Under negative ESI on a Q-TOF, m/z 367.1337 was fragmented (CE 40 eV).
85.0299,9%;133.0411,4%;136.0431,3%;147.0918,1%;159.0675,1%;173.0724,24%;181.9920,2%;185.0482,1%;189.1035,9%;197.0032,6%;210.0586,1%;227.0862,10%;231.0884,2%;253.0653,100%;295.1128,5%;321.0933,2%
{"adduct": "[M-H]-", "candidate_formulas": "C14H26Cl2F4N2 (+0.2 ppm), C12H23Cl2FN8 (+0.8 ppm), C17H24N2O5S (+1.0 ppm), C14H22F2N2O7 (+4.0 ppm); 98 CHNOPSFCl formulas within 10 ppm", "formula": "C17H24N2O5S", "smiles": "CCOC(=O)C1(C(=O)Nc2cccc(S(=O)(=O)NC(C)(C)C)c2)CC1"}
